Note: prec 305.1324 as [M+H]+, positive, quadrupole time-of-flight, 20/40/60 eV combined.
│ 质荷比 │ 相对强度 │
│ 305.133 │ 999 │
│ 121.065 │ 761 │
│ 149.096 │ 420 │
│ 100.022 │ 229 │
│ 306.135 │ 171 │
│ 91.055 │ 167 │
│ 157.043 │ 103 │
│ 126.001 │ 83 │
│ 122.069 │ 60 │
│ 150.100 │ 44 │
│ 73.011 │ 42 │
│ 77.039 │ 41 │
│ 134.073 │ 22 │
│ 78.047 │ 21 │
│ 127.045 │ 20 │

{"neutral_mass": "304.1245", "precursor_ion": "C16H21N2O2S+", "fragments": "149.096 C10H13O+; 121.065 C8H9O+; 100.022 C4H6NS+", "diagnostic_ions": "121.065 = methoxybenzyl, 91.055 = benzyl/tropylium, 77.039 = phenyl", "formula": "C16H20N2O2S", "rdbe": "8", "groups": "amide; methoxy; benzene ring; thiazole", "smiles": "COc1ccc(CC(C)N(C)C(=O)c2scnc2C)cc1"}
